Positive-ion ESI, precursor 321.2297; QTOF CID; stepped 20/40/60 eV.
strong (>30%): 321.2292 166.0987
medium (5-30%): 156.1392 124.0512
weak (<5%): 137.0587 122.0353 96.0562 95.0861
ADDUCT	[M+H]+
CANDIDATE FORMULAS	C14H29FN4O3 (+0.2 ppm), C10H28N10S (+1.6 ppm), C17H28N4O2 (+3.7 ppm), C12H29ClN8 (+6.4 ppm), C16H32O6 (+7.9 ppm); 12 CHNOPSFCl formulas within 10 ppm
FORMULA	C17H28N4O2
NAME	N-(1-methyl-3-propyl-1H-pyrazol-5-yl)-1-oxa-4-azaspiro[5.5]undecane-4-carboxamide
SMILES	N(C(=O)N1CCOC2(CCCCC2)C1)c1cc(CCC)nn1C
